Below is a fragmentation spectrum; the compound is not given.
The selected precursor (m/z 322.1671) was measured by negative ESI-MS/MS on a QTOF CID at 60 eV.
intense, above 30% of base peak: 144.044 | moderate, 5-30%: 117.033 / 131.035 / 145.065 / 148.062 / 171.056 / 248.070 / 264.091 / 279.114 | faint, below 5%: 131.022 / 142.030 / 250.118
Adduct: [M-H]-
State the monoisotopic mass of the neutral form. 323.1746
Formula, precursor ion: C18H20N5O-
Which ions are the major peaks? 279.114 C15H13N5O-, 264.091 C14H10N5O-, 148.062 C6H6N5-
Which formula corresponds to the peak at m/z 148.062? C6H6N5-
Mass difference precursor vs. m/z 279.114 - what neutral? C3H7
Anyone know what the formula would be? C18H21N5O
Compute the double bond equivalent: 11
Functional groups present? methoxy; benzene ring; pyrazole; pyrimidine
Assigned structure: COc1ccc(C2(CNc3ncnc4c3cnn4C)CCC2)cc1
Best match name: N-{[1-(4-methoxyphenyl)cyclobutyl]methyl}-1-methyl-1H-pyrazolo[3,4-d]pyrimidin-4-amine
